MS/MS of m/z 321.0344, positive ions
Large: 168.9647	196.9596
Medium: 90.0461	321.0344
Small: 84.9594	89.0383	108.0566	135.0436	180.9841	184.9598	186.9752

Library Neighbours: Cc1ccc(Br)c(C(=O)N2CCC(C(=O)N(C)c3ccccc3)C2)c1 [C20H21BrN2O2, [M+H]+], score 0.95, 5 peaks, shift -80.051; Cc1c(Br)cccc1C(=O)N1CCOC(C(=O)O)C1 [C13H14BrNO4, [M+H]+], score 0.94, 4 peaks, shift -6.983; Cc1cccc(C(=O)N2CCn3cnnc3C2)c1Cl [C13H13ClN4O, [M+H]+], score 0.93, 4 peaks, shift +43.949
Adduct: [M+H]+
Formula: C13H13BrN4O
Groups: amide; benzene ring; aryl bromide
Smiles: Cc1c(Br)cccc1C(=O)N1CC(n2nccn2)C1
Instrument: Orbitrap ID-X
Collision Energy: stepped or merged NCE 20/30/60
